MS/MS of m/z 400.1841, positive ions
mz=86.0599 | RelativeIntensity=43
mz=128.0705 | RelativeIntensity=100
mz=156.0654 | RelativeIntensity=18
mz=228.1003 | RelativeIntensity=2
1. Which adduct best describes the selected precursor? [M+H]+
2. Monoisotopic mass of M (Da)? 399.1770
3. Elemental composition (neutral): C19H24F3N3O3
4. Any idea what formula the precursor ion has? C19H25F3N3O3+
5. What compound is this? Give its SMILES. CC(=O)N1CC(O)CC1C(=O)NC1CN(CC(F)(F)F)CC1c1ccccc1
6. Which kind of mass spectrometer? Orbitrap ID-X
7. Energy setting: 30% (normalized)
